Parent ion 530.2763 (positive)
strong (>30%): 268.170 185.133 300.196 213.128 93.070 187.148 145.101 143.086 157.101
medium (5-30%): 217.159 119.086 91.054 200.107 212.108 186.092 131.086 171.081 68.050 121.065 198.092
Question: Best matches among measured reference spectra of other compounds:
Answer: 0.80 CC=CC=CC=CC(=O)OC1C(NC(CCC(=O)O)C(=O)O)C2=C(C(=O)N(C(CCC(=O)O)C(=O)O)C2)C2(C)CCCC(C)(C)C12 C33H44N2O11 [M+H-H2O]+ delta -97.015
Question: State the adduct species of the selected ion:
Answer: [M+H]+
Question: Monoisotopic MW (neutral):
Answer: 529.2676
Question: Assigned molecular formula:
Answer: C29H39NO8
Question: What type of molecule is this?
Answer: Organic acids and derivatives > Carboxylic acids and derivatives > Amino acids, peptides, and analogues
Question: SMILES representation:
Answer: CC=CC=CC=CC(=O)OC1C(OC)C2=C(C(=O)N(C(CCC(=O)O)C(=O)O)C2)C2(C)CCCC(C)(C)C12
Question: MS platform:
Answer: Orbitrap ID-X
Question: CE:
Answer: NCE 60%
